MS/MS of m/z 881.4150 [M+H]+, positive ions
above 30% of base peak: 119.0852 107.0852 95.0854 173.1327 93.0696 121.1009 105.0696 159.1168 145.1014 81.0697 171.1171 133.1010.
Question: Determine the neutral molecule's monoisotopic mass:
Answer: 880.4093
Question: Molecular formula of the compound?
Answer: C44H64O18
Question: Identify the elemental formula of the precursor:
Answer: C44H65O18+
Question: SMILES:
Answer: CC(=O)OC1CC(C)(C(=O)O)CC2C3=CC(=O)C4C5(C)CCC(OC6OC(C(=O)O)C(O)C(O)C6OC6OC(C(=O)O)C(O)C(O)C6O)C(C)(C)C5CCC4(C)C3(C)CCC12C
Question: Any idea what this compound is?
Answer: 22-Acetoxyglycyrrhizin
Question: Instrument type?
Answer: Orbitrap ID-X
Question: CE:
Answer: NCE 60%
